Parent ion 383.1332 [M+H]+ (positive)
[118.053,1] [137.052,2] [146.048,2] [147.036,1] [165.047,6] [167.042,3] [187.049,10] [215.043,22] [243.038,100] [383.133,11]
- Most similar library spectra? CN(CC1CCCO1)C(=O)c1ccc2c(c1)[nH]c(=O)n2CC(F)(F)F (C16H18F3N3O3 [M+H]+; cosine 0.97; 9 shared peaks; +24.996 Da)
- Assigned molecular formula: C17H17F3N4O3
- Which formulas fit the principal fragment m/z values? 243.038 C10H6F3N2O2+, 215.043 C9H6F3N2O+, 187.049 C8H6F3N2+
- What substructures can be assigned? amide; lactam; benzene ring; piperazine; imidazole; trifluoromethyl
- Tentative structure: O=C(c1ccc2c(c1)[nH]c(=O)n2CC(F)(F)F)N1CCN2C(=O)CCC2C1
- Instrument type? Bruker timsTOF Pro 2
- Collision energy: stepped 20/40/60 eV
- CCS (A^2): 191.1
